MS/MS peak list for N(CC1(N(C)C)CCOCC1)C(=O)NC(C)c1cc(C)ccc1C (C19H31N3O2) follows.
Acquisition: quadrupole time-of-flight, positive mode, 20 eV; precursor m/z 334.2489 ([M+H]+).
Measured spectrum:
<x>334.2494 289.1914 157.0977 185.1288 133.1015 159.1494 114.0916 127.0872 97.0652 142.1224</x>
<i>1000 652 332 146 140 100 76 52 44 22</i>
<annotation>"C19H32N3O2+" "C17H25N2O2+" "C7H13N2O2+" "C9H17N2O2+" "C10H13+" "C8H19N2O+" "C6H12NO+" "C6H11N2O+" "C6H9O+" "C8H16NO+"</annotation>
